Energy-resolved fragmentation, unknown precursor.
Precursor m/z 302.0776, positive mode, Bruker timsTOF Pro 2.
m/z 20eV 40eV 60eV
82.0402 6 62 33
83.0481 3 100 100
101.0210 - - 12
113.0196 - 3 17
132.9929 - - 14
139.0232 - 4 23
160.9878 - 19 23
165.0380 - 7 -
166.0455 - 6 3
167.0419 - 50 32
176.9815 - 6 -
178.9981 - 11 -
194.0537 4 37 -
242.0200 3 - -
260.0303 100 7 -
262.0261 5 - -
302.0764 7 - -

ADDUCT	[M+H]+
FRAGMENTS	260.0303 C9H8F2N3O2S+, 178.9981 C6H5F2O2S+, 160.9878 C6H3F2OS+, 132.9929 C5H3F2S+, 113.0196 C6H3F2+, 82.0402 C3H4N3+
FORMULA	C12H13F2N3O2S
SMILES	c1cnn(C(C)C)c1NS(=O)(=O)c1ccc(F)cc1F
NAME	2,4-difluoro-N-[1-(propan-2-yl)-1H-pyrazol-5-yl]benzene-1-sulfonamide
